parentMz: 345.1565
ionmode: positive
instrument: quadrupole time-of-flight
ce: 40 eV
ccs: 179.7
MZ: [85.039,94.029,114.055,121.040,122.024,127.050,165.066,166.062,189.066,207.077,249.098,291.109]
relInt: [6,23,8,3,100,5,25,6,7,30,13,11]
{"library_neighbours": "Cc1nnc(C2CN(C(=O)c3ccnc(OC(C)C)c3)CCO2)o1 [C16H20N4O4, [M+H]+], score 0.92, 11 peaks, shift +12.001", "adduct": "[M+H]+", "formula": "C17H20N4O4", "smiles": "Cc1nnc(C2CN(C(=O)c3ccnc(OC4CCC4)c3)CCO2)o1", "name": "4-(2-cyclobutoxypyridine-4-carbonyl)-2-(5-methyl-1,3,4-oxadiazol-2-yl)morpholine"}
